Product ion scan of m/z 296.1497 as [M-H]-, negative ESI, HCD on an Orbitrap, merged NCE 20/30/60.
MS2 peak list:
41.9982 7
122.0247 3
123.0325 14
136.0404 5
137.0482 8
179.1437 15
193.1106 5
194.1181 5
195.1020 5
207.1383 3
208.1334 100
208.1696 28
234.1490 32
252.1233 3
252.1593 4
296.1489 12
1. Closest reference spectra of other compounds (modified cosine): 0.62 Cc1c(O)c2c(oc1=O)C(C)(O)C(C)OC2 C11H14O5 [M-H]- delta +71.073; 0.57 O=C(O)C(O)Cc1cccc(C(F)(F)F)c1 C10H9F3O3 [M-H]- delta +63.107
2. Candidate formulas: C9H24N5O4P (+1.3 ppm), C13H25F2NO2S (-1.4 ppm), C15H23NO5 (-2.2 ppm), C8H20FN7O4 (+3.0 ppm); 8 CHNOPSFCl formulas within 5 ppm
3. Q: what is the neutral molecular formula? C15H23NO5
4. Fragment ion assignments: 234.1490 C14H20NO2-; 208.1696 C13H22NO-; 208.1334 C12H18NO2-; 195.1020 C11H15O3-; 137.0482 C7H7NO2-; 136.0404 C7H6NO2-; 123.0325 C6H5NO2-; 41.9982 CNO-
5. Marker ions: 41.9982 = cyanate
6. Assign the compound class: Organic acids and derivatives > Carboxylic acids and derivatives > Amino acids, peptides, and analogues
7. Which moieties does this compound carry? carboxylic acid; imide; alcohol
8. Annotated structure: CCCCCCC1=C(C)C(=O)N(C(C(=O)O)C(C)O)C1=O
